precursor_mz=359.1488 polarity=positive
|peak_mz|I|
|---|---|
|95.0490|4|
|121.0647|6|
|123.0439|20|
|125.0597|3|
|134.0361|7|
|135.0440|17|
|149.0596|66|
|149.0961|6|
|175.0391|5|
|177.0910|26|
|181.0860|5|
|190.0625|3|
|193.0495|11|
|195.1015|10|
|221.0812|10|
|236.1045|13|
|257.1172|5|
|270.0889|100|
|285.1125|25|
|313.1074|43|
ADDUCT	[M+H-H2O]+
CANDIDATE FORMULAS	C20H24O7 (-0.3 ppm), C17H24F3N2O2P (-1.8 ppm), C17H25FO8 (-3.3 ppm); 52 CHNOPSFCl formulas within 5 ppm
FORMULA	C20H24O7
SMILES	CCOC(=O)C(Oc1ccccc1OC)C(O)c1ccc(OC)c(OC)c1
INSTRUMENT	Orbitrap ID-X
COLLISION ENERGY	20% (normalized)
